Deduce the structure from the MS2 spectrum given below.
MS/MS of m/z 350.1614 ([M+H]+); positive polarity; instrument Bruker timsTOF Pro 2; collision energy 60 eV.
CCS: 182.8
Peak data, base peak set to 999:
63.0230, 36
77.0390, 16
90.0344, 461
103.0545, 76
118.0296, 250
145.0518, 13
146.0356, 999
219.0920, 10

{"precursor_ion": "C19H20N5O2+", "formula": "C19H19N5O2", "rdbe": "13", "groups": "amide; benzene ring", "smiles": "O=C(NC(Cc1ccccc1)C(=O)NC1CC1)c1cccc2nn[nH]c12", "name": "2-[(1H-1,2,3-benzotriazol-7-yl)formamido]-N-cyclopropyl-3-phenylpropanamide"}
